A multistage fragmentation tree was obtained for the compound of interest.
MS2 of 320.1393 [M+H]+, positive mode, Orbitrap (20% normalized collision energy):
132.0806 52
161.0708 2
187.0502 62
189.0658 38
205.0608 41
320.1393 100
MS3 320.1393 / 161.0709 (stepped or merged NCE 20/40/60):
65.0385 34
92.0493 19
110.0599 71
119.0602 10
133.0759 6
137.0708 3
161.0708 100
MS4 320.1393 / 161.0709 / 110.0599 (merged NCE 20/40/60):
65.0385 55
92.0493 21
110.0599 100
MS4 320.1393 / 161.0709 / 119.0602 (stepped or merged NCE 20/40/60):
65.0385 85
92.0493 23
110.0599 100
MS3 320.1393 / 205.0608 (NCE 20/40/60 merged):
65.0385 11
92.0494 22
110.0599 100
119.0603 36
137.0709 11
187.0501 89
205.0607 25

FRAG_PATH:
C19H18N3O2+, minus C10H9NO gives C9H9N2O+, minus C3HN gives C6H8NO+
C19H18N3O2+, minus C10H9NO gives C9H9N2O+, minus C2H2O gives C7H7N2+
formula	C19H17N3O2
smiles	Cc1ccc2ncc(C(=O)N3CCc4ccccc4C3)c(=O)n2c1
